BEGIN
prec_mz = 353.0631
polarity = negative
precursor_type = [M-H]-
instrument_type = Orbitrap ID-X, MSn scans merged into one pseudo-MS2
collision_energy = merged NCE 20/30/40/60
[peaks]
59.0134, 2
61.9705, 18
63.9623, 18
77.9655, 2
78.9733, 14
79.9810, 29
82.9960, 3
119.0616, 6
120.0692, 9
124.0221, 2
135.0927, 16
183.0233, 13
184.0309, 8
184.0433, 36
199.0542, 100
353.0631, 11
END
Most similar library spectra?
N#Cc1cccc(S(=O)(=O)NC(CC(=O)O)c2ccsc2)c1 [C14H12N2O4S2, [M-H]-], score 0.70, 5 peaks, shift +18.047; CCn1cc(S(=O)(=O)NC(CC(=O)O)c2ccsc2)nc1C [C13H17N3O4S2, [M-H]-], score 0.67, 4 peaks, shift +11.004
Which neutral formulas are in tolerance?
C10H11ClN10O3 (-0.1 ppm), C18H14F4OS (+0.6 ppm), C15H18N2O4S2 (-1.2 ppm), C12H19FN2O5S2 (-4.4 ppm); 68 CHNOPSFCl formulas within 5 ppm
Provide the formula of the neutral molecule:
C15H18N2O4S2
Determine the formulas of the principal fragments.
199.0542 C8H11N2O2S-; 184.0433 C8H10NO2S-; 184.0309 C7H8N2O2S-; 183.0233 C7H7N2O2S-; 79.9810 H2NO2S-; 78.9733 HNO2S-; 63.9623 O2S-; 61.9705 NOS-
Name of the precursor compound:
3-[3-(dimethylamino)benzenesulfonamido]-3-(thiophen-2-yl)propanoic acid
Structure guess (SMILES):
CN(C)c1cccc(S(=O)(=O)NC(CC(=O)O)c2cccs2)c1
